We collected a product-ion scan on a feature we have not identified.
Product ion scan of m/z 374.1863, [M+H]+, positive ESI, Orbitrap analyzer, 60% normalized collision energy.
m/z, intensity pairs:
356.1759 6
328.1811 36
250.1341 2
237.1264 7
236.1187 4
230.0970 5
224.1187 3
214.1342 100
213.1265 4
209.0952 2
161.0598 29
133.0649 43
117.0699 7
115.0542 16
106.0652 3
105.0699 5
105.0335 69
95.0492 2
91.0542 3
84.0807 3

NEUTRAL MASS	373.1790
PRECURSOR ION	C23H24N3O2+
FRAGMENTS	356.1759 C23H22N3O+, 328.1811 C22H22N3+, 214.1342 C13H16N3+, 161.0598 C10H9O2+, 133.0649 C9H9O+, 117.0699 C9H9+, 115.0542 C9H7+, 105.0335 C7H5O+
NEUTRAL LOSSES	H2O (water) to 356.1759
DIAGNOSTIC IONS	105.0335 = benzoyl
FORMULA	C23H23N3O2
RDBE	14
GROUPS	amide; ketone; benzene ring; imidazole
SMILES	O=C(CCC(=O)c1ccccc1)Nc1ccccc1-c1cn2c(n1)CCCC2
